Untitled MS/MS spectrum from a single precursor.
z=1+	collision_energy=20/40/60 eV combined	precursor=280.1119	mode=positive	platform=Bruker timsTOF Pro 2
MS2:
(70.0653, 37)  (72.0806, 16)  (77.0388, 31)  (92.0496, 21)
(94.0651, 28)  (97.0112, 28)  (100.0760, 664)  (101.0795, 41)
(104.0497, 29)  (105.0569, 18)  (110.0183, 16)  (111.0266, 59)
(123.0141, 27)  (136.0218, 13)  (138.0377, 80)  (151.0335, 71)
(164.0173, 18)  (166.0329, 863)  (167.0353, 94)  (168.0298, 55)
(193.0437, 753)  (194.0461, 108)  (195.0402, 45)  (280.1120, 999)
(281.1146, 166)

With [M+H]+ as the ion type, we get M = 280.1119 - 1.0073 = 279.1046.
Mass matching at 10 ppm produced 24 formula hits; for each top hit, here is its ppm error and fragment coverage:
C13H17N3O2S +1.7 ppm, 82%
C12H19ClFNO3 +3.1 ppm, 49%
C11H19FNO4P +3.8 ppm, 50%
C8H18ClN7S +4.8 ppm, 60%
Since C13H17N3O2S explains more fragment intensity than any rival, it was chosen (+1.7 ppm, RDBE 7).
So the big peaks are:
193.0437 C9H9N2OS+, loss of morpholine (C4H9NO)
151.0335 C7H7N2S+, loss of C6H11NO2
100.0760 C5H10NO+, loss of C8H8N2OS; methylene-morpholinium
70.0653 C4H8N+, loss of C9H10N2O2S
Observed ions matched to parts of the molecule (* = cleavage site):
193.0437 *Cc1nc2sc(C)c(C)c2c(=O)[nH]1
100.0760 *CN1CCOCC1
The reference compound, Cc1sc2nc(CN3CCOCC3)[nH]c(=O)c2c1C, has the formula C13H17N3O2S.
